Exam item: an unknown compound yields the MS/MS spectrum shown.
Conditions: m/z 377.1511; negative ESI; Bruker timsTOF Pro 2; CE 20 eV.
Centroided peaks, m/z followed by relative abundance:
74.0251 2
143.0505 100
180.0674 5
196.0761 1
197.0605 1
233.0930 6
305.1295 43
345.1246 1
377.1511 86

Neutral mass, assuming [M-H]-: 377.1511 + 1.0073 = 378.1584 Da.
Formula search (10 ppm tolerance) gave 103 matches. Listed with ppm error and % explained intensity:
C15H22N8O2S -0.7 ppm, 100%
C22H22N2O4 +1.1 ppm, 100%
C12H20F2N8O4 +2.2 ppm, 100%
Parsimony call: C22H22N2O4 (+1.1 ppm, RDBE 13) beats C15H22N8O2S, which covers the fragments equally but needs more heteroatom kinds.
Which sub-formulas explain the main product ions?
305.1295 C19H17N2O2-, loss of C3H4O2
233.0930 C12H13N2O3-, loss of C10H8O
143.0505 C10H7O-, loss of C12H14N2O3
Here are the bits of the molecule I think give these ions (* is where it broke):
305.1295 *NCc1ccc(NC(=O)C(*)Oc2cccc3ccccc23)cc1
233.0930 *C(C)C(=O)Nc1ccc(CNC(=O)OC)cc1
143.0505 *Oc1cccc2ccccc12
These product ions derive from COC(=O)NCc1ccc(NC(=O)C(C)Oc2cccc3ccccc23)cc1, molecular formula C22H22N2O4.
